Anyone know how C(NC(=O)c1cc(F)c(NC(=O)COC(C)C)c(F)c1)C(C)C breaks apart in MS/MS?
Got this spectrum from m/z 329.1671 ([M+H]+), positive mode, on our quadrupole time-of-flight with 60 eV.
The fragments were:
83.0299	62
90.0345	134
95.0298	145
98.0403	78
108.0247	236	C6H3FN+
110.0404	347	C6H5FN+
120.0249	88
122.0409	54
126.0356	125
128.0312	535	C6H4F2N+
130.0467	595	C6H6F2N+
136.0202	47
137.0272	56	C7H4FNO+
140.0311	139	C7H4F2N+
142.0469	355	C7H6F2N+
153.0464	47	C7H6FN2O+
156.0259	999	C7H4F2NO+
168.0258	251	C8H4F2NO+
173.0521	123	C7H7F2N2O+
185.0522	86	C8H7F2N2O+
CCS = 187.4
